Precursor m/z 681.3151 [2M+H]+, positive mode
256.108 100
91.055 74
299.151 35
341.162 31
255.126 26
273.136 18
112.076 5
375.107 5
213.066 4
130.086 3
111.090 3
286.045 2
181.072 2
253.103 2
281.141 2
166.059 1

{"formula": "C18H20N4O3", "fragments": "341.162 C18H21N4O3+; 299.151 C16H19N4O2+; 256.108 C14H14N3O2+; 255.126 C14H15N4O+; 91.055 C7H7+", "name": "1-(1-benzyl-6-oxo-1,6-dihydropyridazine-3-carbonyl)-7-methyl-1,4-diazepan-5-one", "smiles": "CC1CC(=O)NCCN1C(=O)c1ccc(=O)n(Cc2ccccc2)n1", "instrument": "Bruker timsTOF Pro 2", "collision_energy": "60 eV", "ccs": "242.2"}
